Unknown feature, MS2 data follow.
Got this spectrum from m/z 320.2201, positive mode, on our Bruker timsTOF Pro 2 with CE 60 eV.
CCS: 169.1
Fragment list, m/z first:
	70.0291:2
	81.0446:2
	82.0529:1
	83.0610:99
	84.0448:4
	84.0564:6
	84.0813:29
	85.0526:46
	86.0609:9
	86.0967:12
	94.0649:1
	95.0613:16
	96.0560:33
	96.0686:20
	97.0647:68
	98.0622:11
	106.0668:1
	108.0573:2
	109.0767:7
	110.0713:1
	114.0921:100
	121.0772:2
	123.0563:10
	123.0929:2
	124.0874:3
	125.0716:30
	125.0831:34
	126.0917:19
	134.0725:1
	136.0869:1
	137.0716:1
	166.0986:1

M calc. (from [M+H]+): 320.2201 - 1.0073 = 319.2128 Da
Accurate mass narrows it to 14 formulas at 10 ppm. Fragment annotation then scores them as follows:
C12H26FN7O2 -1.2 ppm, 98%
C15H25N7O +2.4 ppm, 98%
C13H30N5O2P -2.8 ppm, 98%
C14H29N3O5 +6.6 ppm, 78%
C12H29N7OS -8.2 ppm, 95%
Result: C15H25N7O (+2.4 ppm, RDBE 7). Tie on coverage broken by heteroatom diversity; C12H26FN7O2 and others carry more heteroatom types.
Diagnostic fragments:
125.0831 C5H9N4+, loss of C10H17N3O
114.0921 C6H12NO+, loss of C9H14N6
97.0647 C6H9O+, loss of C9H17N7
96.0560 C4H6N3+, loss of C11H20N4O
83.0610 C4H7N2+, loss of C11H19N5O
In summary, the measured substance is CCN1CCOC(CNCc2cnnn2C)C1c1cncn1C, of composition C15H25N7O.
